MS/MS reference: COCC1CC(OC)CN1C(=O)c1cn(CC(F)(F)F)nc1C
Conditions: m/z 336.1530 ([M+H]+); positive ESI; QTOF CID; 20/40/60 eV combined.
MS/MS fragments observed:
171.037   4, 191.044   100 C7H6F3N2O+, 304.128   18 C13H17F3N3O2+, 336.154   17 C14H21F3N3O3+
